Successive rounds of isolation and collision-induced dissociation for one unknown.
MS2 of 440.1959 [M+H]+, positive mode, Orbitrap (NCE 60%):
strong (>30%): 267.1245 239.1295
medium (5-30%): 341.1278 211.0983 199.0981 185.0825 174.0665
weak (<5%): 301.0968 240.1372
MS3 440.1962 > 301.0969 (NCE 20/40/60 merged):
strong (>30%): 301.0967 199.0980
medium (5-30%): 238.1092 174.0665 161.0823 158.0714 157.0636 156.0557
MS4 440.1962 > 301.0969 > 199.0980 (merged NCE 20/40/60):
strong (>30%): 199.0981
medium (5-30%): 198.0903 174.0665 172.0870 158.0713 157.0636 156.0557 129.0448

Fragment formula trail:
C22H27ClN7O+ -(C8H13NO)-> C14H14ClN6+ -(C3H3ClN2)-> C11H11N4+
FORMULA	C22H26ClN7O
SMILES	O=C(C1CCCN(c2ccc3[nH]c(C4(n5cc(Cl)cn5)CC4)nc3n2)C1)N1CCCC1
